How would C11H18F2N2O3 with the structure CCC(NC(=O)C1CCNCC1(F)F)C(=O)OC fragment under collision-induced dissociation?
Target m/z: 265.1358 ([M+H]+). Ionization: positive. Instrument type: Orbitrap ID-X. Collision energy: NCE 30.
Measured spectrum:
58.0651[100] = C3H8N+
128.0507[75] = C6H7FNO+
118.0863[44] = C5H12NO2+
148.0570[20] = C6H8F2NO+
185.1088[17] = C9H14FN2O+
165.1024[12] = C9H13N2O+
100.0557[10] = C5H7FN+
265.1363[9] = C11H19F2N2O3+
213.1038[8] = C10H14FN2O2+
205.1150[6] = C9H15F2N2O+
245.1300[3] = C11H18FN2O3+
225.1239[2] = C11H17N2O3+
116.0707[2] = C5H10NO2+
